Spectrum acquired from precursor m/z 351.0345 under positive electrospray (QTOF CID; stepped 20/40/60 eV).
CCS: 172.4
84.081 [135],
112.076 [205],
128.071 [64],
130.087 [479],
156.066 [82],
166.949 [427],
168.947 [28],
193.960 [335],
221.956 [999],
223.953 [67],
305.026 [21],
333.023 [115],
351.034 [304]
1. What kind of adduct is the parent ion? [M+H]+
2. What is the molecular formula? C15H15BrN2O3
3. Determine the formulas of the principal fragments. 333.023 C15H14BrN2O2+; 221.956 C9H5BrNO+; 193.960 C8H5BrN+; 156.066 C7H10NO3+; 130.087 C6H12NO2+; 128.071 C6H10NO2+; 112.076 C6H10NO+; 84.081 C5H10N+
4. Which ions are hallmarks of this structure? 84.081 = tetrahydropyridinium (piperidine type)
5. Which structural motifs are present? carboxylic acid; amide; benzene ring; indole; piperidine; aryl bromide
6. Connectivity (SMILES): O=C(O)C1CCCN(C(=O)c2cc3ccc(Br)cc3[nH]2)C1
